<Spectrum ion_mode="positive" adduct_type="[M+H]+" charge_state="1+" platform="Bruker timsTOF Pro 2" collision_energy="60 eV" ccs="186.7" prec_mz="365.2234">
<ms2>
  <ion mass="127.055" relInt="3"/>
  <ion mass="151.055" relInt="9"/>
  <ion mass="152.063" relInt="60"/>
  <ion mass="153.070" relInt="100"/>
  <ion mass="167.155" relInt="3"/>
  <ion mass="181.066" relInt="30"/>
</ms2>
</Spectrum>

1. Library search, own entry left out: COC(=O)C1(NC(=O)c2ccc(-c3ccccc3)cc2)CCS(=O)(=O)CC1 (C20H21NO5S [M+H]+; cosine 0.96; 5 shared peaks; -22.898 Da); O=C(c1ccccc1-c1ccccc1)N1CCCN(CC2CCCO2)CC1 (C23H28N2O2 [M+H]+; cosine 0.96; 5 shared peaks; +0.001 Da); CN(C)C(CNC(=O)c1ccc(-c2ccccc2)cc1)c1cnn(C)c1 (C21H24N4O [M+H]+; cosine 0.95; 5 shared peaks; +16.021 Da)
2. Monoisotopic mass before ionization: 364.2151
3. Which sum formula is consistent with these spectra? C23H28N2O2
4. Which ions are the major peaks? 181.066 C13H9O+; 167.155 C10H19N2+; 153.070 C12H9+; 152.063 C12H8+; 151.055 C12H7+
5. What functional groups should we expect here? amide, benzene ring
6. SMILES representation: CNC(=O)CC1(CNC(=O)c2ccccc2-c2ccccc2)CCCCC1
